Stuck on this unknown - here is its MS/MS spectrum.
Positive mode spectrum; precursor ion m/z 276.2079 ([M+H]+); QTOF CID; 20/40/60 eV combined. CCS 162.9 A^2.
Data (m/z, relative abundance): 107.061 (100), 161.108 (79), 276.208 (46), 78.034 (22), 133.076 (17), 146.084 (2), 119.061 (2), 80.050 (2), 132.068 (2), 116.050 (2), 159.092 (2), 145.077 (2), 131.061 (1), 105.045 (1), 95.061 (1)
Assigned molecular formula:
C16H25N3O
SMILES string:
C1CCC(O)C(NC2CCN(c3ccccn3)CC2)C1
